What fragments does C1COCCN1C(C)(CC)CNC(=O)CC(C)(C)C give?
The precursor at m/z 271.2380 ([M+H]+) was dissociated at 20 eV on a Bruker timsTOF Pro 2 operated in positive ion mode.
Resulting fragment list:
# intense
271.2383 184.1704
# moderate
88.0760 86.0967
Ion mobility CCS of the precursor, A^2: 165.8
